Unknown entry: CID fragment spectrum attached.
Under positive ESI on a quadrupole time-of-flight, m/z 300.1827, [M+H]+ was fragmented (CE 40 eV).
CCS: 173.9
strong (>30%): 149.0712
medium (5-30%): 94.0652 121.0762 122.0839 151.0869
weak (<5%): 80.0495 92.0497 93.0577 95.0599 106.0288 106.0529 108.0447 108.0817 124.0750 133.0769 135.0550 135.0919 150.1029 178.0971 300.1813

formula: C16H21N5O
smiles: CN(C)c1ccc(C(=O)N2CCCC2c2cnn(C)c2)cn1
